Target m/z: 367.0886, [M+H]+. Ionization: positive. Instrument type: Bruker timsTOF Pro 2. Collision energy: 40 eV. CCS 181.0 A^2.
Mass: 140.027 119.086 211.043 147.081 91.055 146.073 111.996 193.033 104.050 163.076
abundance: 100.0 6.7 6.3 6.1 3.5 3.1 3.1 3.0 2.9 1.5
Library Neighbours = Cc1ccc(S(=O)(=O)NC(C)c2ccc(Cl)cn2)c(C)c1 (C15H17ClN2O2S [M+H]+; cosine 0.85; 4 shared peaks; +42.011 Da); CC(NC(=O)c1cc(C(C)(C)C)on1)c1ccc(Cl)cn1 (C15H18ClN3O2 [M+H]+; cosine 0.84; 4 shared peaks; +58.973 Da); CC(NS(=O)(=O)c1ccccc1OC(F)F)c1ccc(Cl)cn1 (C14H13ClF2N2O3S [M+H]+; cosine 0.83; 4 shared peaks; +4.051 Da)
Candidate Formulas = C10H19ClN8OS2 (+0.4 ppm), C17H19ClN2O3S (+2.3 ppm), C18H14N4O3S (+7.3 ppm), C12H23Cl2F2N2O2P (-7.9 ppm), C16H16FN2O5P (+8.8 ppm); 152 CHNOPSFCl formulas within 10 ppm
Formula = C17H19ClN2O3S
Diagnostic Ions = 91.055 = benzyl/tropylium
Rdbe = 9
Groups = sulfonamide, benzene ring, pyridine, aryl chloride
Smiles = CC(NS(=O)(=O)c1cccc2c1OC(C)(C)C2)c1ccc(Cl)cn1
Name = N-[(1S)-1-(5-chloropyridin-2-yl)ethyl]-2,2-dimethyl-2,3-dihydro-1-benzofuran-7-sulfonamide
